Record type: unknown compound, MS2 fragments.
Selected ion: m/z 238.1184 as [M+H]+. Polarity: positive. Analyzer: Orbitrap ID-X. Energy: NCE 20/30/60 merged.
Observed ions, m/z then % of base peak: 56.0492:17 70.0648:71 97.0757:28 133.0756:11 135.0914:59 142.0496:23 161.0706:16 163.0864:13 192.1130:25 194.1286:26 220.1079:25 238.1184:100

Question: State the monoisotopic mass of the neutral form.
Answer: 237.1113
Question: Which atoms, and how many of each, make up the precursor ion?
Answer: C11H16N3O3+
Question: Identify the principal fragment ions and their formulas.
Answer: 220.1079 C11H14N3O2+, 194.1286 C10H16N3O+, 192.1130 C10H14N3O+, 142.0496 C6H8NO3+, 135.0914 C8H11N2+, 97.0757 C5H9N2+, 70.0648 C4H8N+, 56.0492 C3H6N+
Question: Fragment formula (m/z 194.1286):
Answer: C10H16N3O+
Question: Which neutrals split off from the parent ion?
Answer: H2O (water) to 220.1079; CO2 (carbon dioxide) to 194.1286; CH2O2 (formic acid (or H2O + CO)) to 192.1130
Question: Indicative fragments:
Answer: 70.0648 = pyrrolinium (proline/pyrrolidine immonium)
Question: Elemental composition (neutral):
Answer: C11H15N3O3
Question: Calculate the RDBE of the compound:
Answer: 6
Question: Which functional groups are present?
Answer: carboxylic acid, lactam, pyrazole
Question: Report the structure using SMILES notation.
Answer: Cc1c(C2C(C(=O)O)CC(=O)N2C)cnn1C
Question: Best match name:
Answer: 2-(1,5-dimethyl-1H-pyrazol-4-yl)-1-methyl-5-oxopyrrolidine-3-carboxylic acid
